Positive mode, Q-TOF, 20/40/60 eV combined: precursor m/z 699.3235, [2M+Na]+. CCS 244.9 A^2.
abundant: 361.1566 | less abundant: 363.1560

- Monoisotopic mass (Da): 338.1664
- So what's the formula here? C17H26N2O3S
